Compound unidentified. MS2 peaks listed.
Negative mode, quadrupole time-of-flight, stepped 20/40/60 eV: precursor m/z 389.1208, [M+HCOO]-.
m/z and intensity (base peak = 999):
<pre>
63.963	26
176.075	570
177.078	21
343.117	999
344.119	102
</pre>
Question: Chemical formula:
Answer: C15H24N2O3S2
Question: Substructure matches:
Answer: sulfone; urea; thiophene
Question: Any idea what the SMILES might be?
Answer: CC(Cc1cccs1)NC(=O)N1CCC(C)(C)S(=O)(=O)CC1
Question: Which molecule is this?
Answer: 7,7-dimethyl-1,1-dioxo-N-[1-(thiophen-2-yl)propan-2-yl]-1lambda6,4-thiazepane-4-carboxamide
